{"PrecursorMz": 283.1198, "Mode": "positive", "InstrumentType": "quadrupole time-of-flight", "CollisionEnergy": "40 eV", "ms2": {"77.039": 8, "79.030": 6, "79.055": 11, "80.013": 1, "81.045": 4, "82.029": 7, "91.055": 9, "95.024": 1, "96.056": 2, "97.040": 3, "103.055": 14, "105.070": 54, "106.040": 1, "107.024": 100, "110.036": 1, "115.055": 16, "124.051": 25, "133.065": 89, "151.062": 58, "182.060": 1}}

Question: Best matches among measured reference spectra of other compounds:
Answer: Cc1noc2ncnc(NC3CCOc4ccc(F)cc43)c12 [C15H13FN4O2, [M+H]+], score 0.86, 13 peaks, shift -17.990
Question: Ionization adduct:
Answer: [M+H]+
Question: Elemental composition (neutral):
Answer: C15H14N4O2
Question: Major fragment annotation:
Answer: 151.062 C6H7N4O+, 133.065 C9H9O+, 105.070 C8H9+
Question: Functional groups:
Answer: alcohol; benzene ring; pyrimidine
Question: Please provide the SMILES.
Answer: C1c2ccccc2C(Nc2ncnc3onc(C)c23)C1O
Question: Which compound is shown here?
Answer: (1S,2R)-1-({3-methyl-[1,2]oxazolo[5,4-d]pyrimidin-4-yl}amino)-2,3-dihydro-1H-inden-2-ol
